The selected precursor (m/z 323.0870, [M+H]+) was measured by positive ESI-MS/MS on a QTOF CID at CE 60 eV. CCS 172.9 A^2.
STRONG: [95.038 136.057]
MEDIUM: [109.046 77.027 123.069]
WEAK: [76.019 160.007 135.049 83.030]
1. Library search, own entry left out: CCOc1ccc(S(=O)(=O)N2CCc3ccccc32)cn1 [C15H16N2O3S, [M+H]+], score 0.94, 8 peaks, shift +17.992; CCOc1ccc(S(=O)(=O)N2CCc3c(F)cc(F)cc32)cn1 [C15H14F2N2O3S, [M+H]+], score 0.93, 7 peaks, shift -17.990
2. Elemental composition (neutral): C15H15FN2O3S
3. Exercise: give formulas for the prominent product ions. 160.007 C5H6NO3S+; 136.057 C8H7FN+; 109.046 C7H6F+
4. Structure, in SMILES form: c1(OCC)ccc(S(=O)(=O)N2CCc3ccc(F)cc32)cn1
